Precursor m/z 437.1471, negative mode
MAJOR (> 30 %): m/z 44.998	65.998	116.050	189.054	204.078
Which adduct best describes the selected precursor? [M+HCOO]-. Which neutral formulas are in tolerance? C14H25F4N2O4P (+0.2 ppm), C21H20N4O4 (+1.1 ppm), C14H30Cl2N2O6 (+2.1 ppm), C18H24ClF3N2O2 (+2.7 ppm); 68 CHNOPSFCl formulas within 5 ppm. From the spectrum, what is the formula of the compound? C21H20N4O4. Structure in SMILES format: COc1ccccc1NC(=O)Cc1noc(C2Cc3ccccc3N2C(C)=O)n1. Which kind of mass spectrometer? Orbitrap ID-X. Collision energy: 60% (normalized).
